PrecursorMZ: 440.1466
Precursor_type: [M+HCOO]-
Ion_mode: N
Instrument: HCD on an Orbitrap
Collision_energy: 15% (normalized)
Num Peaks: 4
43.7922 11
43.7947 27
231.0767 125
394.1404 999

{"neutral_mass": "395.1481", "precursor_ion": "C22H22N3O7-", "fragments": "394.1404 C21H20N3O5-; 231.0767 C12H11N2O3-", "neutral_losses": "CH2O2 (formic acid from the adduct) to 394.1404", "formula": "C21H21N3O5", "rdbe": "13", "groups": "amide; lactam; benzene ring; pyridine", "smiles": "C1OCCc2ncc(NC(=O)C3CC(=O)N(c4ccc5c(c4)OCCO5)C3)cc21", "name": "1-(2,3-dihydro-1,4-benzodioxin-6-yl)-5-oxo-N-{5H,7H,8H-pyrano[4,3-b]pyridin-3-yl}pyrrolidine-3-carboxamide"}
